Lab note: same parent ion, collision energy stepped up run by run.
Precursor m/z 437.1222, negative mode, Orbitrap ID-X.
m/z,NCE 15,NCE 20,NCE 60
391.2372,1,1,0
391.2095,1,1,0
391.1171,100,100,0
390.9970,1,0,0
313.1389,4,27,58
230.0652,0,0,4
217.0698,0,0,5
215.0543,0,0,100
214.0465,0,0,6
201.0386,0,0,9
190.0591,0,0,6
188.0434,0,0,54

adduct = [M+HCOO]-
fragments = 391.1171 C14H18F3N6O2S-, 313.1389 C13H16F3N6-
formula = C14H19F3N6O2S
smiles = Cc1c(NCC2CCCN2S(C)(=O)=O)nn2c(C(F)(F)F)nnc2c1C
